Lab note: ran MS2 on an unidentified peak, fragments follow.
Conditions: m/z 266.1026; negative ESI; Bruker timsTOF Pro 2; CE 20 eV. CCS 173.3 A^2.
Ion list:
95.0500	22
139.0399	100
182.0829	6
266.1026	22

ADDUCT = [M-H]-
PRECURSOR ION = C13H16NO5-
FRAGMENTS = 182.0829 C9H12NO3-; 139.0399 C7H7O3-; 95.0500 C6H7O-
FORMULA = C13H17NO5
SMILES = Cc1cc(C)c(C(=O)N2CCOC(CC(=O)O)C2)o1
NAME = 2-[4-(3,5-dimethylfuran-2-carbonyl)morpholin-2-yl]acetic acid
